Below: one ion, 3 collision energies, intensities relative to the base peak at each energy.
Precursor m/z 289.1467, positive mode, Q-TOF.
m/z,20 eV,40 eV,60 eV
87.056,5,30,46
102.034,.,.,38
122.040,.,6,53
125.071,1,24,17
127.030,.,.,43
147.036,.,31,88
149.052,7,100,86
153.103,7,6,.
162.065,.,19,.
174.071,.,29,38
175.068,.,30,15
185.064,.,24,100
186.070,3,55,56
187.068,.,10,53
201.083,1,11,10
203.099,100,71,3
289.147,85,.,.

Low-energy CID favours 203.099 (C12H12FN2+), whereas high-energy CID favours 185.064 (C12H8FN+).
ADDUCT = [M+H]+
FRAGMENTS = 203.099 C12H12FN2+, 201.083 C12H10FN2+, 187.068 C11H8FN2+, 185.064 C12H8FN+, 175.068 C10H8FN2+, 174.071 C11H9FN+, 149.052 C8H6FN2+, 147.036 C8H4FN2+
FORMULA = C15H17FN4O
SMILES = N#Cc1c(F)cccc1N1CCC(N2CCNC2=O)CC1
